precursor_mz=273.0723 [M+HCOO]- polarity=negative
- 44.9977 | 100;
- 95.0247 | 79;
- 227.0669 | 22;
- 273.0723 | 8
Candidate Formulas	C7H14F2N2O2S (-1.4 ppm), C9H12N2O5 (-2.3 ppm), C5H8F4N6 (-2.5 ppm); 8 CHNOPSFCl formulas within 5 ppm
Formula	C9H12N2O5
Fragments	227.0669 C9H11N2O5-, 95.0247 C4H3N2O-
Neutral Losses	CH2O2 (formic acid from the adduct) to 227.0669
Class	Nucleosides, nucleotides, and analogues / Pyrimidine nucleosides
Smiles	O=c1ncccn1C1OC(CO)C(O)C1O
Name	Zebularine
Instrument	Orbitrap ID-X
Collision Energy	NCE 15
